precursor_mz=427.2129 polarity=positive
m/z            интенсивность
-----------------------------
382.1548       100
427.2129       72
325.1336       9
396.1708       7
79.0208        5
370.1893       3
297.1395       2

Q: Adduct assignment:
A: [M+H]+
Q: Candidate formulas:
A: C26H26N4O2 (+0.1 ppm), C19H31F4N2O2P (-0.7 ppm), C23H32F2O3S (+3.8 ppm), C11H24F6N10O (+4.1 ppm), C14H30N6O9 (-4.2 ppm); 62 CHNOPSFCl formulas within 5 ppm
Q: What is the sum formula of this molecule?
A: C26H26N4O2
Q: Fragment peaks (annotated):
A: 396.1708 C25H22N3O2+; 382.1548 C24H20N3O2+; 325.1336 C22H17N2O+
Q: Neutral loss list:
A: CH5N (methylamine) to 396.1708; C2H7N (dimethylamine or ethylamine) to 382.1548
Q: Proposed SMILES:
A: CNC(=O)c1ccc2c(C(=Nc3cccc(CN(C)C)c3)c3ccccc3)c(O)[nH]c2c1
Q: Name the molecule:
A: MEK inhibitor
Q: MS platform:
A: Orbitrap ID-X
Q: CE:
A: NCE 20%
